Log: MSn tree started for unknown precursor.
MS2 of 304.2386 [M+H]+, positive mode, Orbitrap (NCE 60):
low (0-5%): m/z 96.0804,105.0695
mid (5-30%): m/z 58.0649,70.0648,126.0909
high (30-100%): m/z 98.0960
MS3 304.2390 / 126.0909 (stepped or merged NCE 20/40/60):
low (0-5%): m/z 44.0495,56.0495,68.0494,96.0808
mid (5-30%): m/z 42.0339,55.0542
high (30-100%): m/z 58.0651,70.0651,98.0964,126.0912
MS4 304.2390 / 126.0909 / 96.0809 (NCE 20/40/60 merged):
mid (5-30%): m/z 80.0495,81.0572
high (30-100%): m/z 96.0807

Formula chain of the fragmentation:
C18H30N3O+, minus C11H18N2 gives C7H12NO+, minus CH2O gives C6H10N+
Formula: C18H29N3O
Smiles: Cc1ccc(C(CNC(=O)C2CCCN(C)C2)N(C)C)cc1
